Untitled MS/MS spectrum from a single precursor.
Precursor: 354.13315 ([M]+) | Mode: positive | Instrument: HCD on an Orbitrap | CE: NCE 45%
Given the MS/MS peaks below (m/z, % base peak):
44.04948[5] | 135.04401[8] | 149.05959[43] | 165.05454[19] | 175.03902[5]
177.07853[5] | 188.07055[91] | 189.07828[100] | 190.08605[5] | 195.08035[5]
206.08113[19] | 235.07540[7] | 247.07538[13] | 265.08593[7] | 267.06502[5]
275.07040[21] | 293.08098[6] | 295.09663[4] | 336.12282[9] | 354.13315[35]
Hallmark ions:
135.04401 = methylenedioxybenzyl or methoxybenzoyl
Candidate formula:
C20H20NO5+
Does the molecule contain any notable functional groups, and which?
alcohol; quaternary ammonium; benzene ring
Name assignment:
Hydroprotopine
Inferred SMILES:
C[N+]12CCc3cc4c(cc3C1(O)Cc1ccc3c(c1C2)OCO3)OCO4
